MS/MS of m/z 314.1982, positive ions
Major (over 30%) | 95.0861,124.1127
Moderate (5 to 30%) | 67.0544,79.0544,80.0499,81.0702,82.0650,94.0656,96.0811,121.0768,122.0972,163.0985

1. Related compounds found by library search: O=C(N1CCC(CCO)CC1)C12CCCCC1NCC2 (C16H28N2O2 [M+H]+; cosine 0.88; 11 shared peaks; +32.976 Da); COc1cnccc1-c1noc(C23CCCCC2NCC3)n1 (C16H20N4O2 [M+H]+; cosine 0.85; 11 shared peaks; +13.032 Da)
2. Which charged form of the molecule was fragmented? [M+H]+
3. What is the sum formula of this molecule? C17H23N5O
4. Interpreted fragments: 124.1127 C8H14N+; 95.0861 C7H11+; 82.0650 C5H8N+
5. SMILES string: CN(C)c1ccc(-c2noc(C34CCCCC3NCC4)n2)nc1
6. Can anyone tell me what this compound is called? rac-6-{5-[(3aR,7aS)-octahydro-1H-indol-3a-yl]-1,2,4-oxadiazol-3-yl}-N,N-dimethylpyridin-3-amine
7. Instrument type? Bruker timsTOF Pro 2
8. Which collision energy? 60 eV
9. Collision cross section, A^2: 182.4
